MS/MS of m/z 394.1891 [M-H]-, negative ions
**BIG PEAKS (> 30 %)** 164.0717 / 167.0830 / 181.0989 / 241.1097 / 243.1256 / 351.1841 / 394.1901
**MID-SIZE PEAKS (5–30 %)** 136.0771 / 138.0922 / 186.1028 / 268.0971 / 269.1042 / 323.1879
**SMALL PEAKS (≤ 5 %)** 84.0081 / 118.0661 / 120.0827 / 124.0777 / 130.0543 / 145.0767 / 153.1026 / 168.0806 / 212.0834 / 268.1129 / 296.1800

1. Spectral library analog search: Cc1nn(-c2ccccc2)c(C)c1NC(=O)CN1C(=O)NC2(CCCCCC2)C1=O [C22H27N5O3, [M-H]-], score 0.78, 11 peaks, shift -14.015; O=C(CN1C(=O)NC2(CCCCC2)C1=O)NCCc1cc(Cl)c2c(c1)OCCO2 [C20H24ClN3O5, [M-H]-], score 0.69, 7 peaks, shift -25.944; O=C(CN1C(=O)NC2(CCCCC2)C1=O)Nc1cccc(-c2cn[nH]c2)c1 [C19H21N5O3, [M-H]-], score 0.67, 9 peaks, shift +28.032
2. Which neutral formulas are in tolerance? C21H25N5O3 (+1.6 ppm), C17H33NO7S (-3.5 ppm), C16H31F2N5S2 (-6.4 ppm), C12H28F3N5O6 (-7.1 ppm); 63 CHNOPSFCl formulas within 10 ppm
3. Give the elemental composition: C21H25N5O3
4. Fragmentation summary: 351.1841 C20H23N4O2-, 241.1097 C13H13N4O-, 181.0989 C9H13N2O2-, 167.0830 C8H11N2O2-, 164.0717 C9H10NO2-
5. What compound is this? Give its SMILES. Cc1nn(-c2ccccc2)c(C)c1NC(=O)CN1C(=O)NC2(CCCCC2)C1=O
6. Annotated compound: N-(3,5-dimethyl-1-phenyl-1H-pyrazol-4-yl)-2-{2,4-dioxo-1,3-diazaspiro[4.5]decan-3-yl}acetamide
7. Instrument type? Bruker timsTOF Pro 2
8. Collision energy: 40 eV
9. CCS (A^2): 205.5
